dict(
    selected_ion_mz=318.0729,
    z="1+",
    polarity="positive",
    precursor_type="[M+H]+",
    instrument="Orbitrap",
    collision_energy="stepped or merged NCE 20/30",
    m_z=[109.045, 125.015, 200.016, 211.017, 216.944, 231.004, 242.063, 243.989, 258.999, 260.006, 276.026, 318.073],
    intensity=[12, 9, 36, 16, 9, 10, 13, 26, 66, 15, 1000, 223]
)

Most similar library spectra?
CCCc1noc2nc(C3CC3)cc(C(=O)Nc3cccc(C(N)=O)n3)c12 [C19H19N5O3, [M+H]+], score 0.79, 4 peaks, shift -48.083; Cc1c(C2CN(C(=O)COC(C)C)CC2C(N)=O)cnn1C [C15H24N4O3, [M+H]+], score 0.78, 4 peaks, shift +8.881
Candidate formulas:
C15H15N3OS2 (-0.1 ppm), C11H18ClF2NO3S (-2.4 ppm), C13H16ClNO6 (-3.1 ppm), C8H12FN9S2 (+4.8 ppm); 31 CHNOPSFCl formulas within 5 ppm
Determine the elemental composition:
C15H15N3OS2
Neutral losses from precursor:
C3H6 (propene) to 276.026
Please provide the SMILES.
CC(C)Sc1nc2sc(-c3ccccc3)cc2c(=O)n1N
